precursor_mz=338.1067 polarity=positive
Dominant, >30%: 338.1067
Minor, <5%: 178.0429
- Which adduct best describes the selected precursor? [M+H]+
- Monoisotopic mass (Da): 337.0997
- Suggest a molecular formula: C17H15N5OS
- Propose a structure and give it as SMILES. c1ccc2oc(N3CCN(c4nc5cnccc5s4)CC3)nc2c1
- MS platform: Orbitrap ID-X
- Which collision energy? NCE 20
